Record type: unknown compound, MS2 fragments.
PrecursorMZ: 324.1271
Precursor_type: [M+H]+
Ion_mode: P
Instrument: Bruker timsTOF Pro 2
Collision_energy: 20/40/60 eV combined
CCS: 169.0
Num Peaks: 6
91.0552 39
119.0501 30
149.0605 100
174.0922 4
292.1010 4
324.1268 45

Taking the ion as [M+H]+, the neutral mass is 324.1271 - 1.0073 = 323.1198 Da.
Elemental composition C16H21NO4S (+2.1 ppm, RDBE 7), picked from 45 formulas within 10 ppm.
Fragment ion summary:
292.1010 C15H18NO3S+, loss of methanol (CH4O)
174.0922 C11H12NO+, loss of C5H10O3S
149.0605 C9H9O2+, loss of C7H13NO2S
119.0501 C8H7O+, loss of C8H15NO3S
91.0552 C7H7+, loss of C9H15NO4S; benzyl/tropylium
The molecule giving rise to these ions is COC(=O)c1ccccc1CN(C1CC1)C1CCS(=O)(=O)C1 (C16H21NO4S).
Note: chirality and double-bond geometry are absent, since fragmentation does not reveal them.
